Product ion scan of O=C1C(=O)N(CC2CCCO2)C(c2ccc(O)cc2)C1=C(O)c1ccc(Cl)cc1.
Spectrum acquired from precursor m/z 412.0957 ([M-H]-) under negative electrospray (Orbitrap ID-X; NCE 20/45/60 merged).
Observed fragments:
{93.0339/6 (C6H5O-),145.0286/8 (C9H5O2-),193.0649/12 (C14H9O-),220.0518/8 (C12H11ClNO-),221.0597/59,227.0260/3 (C14H8ClO-),229.0414/4 (C14H10ClO-),239.0703/20,257.0363/54 (C15H10ClO2-),285.0313/19 (C16H10ClO3-),412.0956/100 (C22H19ClNO5-)}
